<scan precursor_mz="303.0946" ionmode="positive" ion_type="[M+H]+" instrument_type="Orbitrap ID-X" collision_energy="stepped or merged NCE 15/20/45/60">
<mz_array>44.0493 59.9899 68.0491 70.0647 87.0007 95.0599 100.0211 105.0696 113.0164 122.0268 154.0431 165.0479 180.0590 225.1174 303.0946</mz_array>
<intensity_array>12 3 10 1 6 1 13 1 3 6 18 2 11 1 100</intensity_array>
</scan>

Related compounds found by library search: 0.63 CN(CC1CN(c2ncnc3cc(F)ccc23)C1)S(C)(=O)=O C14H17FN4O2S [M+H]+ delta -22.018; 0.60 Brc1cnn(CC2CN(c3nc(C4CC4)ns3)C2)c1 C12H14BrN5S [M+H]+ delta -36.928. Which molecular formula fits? C11H18N4O2S2. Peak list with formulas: 154.0431 C6H8N3S+; 100.0211 C4H6NS+; 44.0493 C2H6N+. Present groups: sulfonamide. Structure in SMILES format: CN(CC1CN(c2nc(C3CC3)ns2)C1)S(C)(=O)=O.
